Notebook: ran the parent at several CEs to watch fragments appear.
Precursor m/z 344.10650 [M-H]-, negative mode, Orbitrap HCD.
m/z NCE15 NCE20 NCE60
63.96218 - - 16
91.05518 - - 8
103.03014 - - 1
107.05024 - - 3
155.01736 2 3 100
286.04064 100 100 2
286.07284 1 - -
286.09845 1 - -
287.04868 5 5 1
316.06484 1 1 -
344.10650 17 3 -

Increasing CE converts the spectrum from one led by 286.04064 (C14H10N2O3S-) to one led by 155.01736 (C7H7O2S-).
{"fragments": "286.04064 C14H10N2O3S-; 155.01736 C7H7O2S-; 63.96218 O2S-", "formula": "C17H19N3O3S", "smiles": "n1oc2ccc(NS(=O)(=O)c3ccc(C)cc3)cc2c1CN(C)C"}
